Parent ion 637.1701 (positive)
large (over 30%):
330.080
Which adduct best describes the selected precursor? [2M+Na]+. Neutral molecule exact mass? 307.0899. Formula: C12H16ClF2N3O2. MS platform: Bruker timsTOF Pro 2. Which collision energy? 20 eV. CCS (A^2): 237.3.
